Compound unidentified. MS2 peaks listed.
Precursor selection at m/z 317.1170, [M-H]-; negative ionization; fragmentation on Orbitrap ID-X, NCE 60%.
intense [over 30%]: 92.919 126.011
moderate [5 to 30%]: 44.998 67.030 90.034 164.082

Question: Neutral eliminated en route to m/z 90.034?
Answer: C10H14ClN3O
Question: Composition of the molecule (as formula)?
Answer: C16H19ClN4O
Question: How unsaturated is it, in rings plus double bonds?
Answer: 9
Question: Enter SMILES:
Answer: CCc1cc(=O)nc(N2CCN(c3ccccc3Cl)CC2)[nH]1
